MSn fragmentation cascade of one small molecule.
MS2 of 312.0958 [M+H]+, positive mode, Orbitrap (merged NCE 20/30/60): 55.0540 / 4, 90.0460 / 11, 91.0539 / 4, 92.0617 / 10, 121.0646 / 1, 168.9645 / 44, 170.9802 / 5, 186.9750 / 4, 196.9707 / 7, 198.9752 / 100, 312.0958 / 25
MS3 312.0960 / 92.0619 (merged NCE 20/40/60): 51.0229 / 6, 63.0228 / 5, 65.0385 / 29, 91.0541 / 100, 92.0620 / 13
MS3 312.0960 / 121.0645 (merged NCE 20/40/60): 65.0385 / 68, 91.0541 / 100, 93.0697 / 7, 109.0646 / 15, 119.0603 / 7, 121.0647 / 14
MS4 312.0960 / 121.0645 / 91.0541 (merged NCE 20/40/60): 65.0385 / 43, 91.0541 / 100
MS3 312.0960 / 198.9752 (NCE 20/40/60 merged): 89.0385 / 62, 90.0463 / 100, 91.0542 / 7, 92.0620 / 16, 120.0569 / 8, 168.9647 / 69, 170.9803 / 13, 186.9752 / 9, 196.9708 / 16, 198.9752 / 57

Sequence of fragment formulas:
C15H23BrNO+, minus C8H15BrNO gives C7H8+
C15H23BrNO+, minus C7H14BrN gives C8H9O+, minus CH2O gives C7H7+
C15H23BrNO+, minus C7H15N gives C8H8BrO+
Which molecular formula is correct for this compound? C15H22BrNO. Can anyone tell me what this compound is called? N-(5-bromo-2-methoxybenzyl)-2-methylcyclohexanamine. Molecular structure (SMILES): COc1ccc(Br)cc1CNC1CCCCC1C.
